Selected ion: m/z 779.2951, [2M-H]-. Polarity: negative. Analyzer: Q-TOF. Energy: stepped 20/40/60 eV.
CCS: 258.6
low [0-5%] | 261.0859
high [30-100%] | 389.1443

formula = C19H20F2N4O3
smiles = O=C(c1cc2c(F)c(F)ccc2[nH]1)N1CCC(N2C(=O)OC3CNCC32)CC1
